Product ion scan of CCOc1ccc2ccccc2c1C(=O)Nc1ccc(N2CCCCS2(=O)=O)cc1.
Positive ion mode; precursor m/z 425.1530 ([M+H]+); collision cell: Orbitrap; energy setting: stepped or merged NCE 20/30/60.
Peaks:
>30%: 199.075 [C13H11O2+], 171.044 [C11H7O2+]
5-30%: 181.065 [C13H9O+], 143.049 [C10H7O+], 425.153 [C23H25N2O4S+], 115.054 [C9H7+]
